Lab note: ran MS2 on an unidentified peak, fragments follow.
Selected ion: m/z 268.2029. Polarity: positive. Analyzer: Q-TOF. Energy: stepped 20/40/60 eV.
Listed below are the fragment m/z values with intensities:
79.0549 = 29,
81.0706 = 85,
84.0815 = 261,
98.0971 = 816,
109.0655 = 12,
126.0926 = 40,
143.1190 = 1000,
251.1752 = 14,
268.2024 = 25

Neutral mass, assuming [M+H]+: 268.2029 - 1.0073 = 267.1956 Da.
My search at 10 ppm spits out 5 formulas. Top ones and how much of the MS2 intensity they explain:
C7H25N9S +1.0 ppm, 93%
C14H25N3O2 +3.5 ppm, 100%
C9H26ClN7 +6.7 ppm, 1%
C7H22FN9O +9.3 ppm, 93%
Result: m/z 126.0926 explained (C7H12NO+, C14H25N3O2); not explained (C7H25N9S).
Top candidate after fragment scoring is C14H25N3O2 at +3.5 ppm with RDBE 4.
Interpretation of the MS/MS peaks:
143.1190 C7H15N2O+, loss of C7H11NO
126.0926 C7H12NO+, loss of C7H14N2O
98.0971 C6H12N+, loss of C8H14N2O2
84.0815 C5H10N+, loss of C9H16N2O2; tetrahydropyridinium (piperidine type)
81.0706 C6H9+, loss of C8H17N3O2
It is N-[1-(1-aminocyclohexanecarbonyl)piperidin-3-yl]acetamide, C14H25N3O2; SMILES string CC(=O)NC1CCCN(C(=O)C2(N)CCCCC2)C1.
